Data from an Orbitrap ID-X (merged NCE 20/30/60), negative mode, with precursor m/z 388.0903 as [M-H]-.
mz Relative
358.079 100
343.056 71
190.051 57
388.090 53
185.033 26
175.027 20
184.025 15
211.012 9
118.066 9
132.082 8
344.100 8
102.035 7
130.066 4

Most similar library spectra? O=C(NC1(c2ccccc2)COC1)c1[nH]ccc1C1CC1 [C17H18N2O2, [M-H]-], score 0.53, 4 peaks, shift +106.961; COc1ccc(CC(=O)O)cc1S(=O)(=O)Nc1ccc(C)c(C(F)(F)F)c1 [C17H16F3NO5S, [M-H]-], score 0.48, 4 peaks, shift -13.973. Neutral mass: 389.0987. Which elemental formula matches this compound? C19H14F3N3O3. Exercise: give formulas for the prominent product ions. 358.079 C18H11F3N3O2-, 344.100 C18H13F3N3O-, 211.012 C9H2F3N2O-, 190.051 C10H8NO3-, 185.033 C8H4F3N2-, 184.025 C8H3F3N2-, 132.082 C9H10N-, 118.066 C8H8N-. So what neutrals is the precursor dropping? CH2O (formaldehyde) to 358.079. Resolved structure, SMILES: c1ccccc1C1(CO)C(=O)N(c2ccc(C#N)c(C(F)(F)F)c2)C(=O)N1C.
